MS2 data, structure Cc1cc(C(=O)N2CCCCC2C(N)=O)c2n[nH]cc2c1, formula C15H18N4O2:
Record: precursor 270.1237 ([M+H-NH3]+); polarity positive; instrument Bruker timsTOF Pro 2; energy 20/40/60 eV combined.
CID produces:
MZ|INTENSITY|label
159.0567|100|C9H7N2O+
104.0503|21|
242.1292|15|C14H16N3O+
131.0610|12|C8H7N2+
77.0400|9|C6H5+
225.1028|3|C14H13N2O+
270.1243|2|C15H16N3O2+
CCS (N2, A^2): 163.8
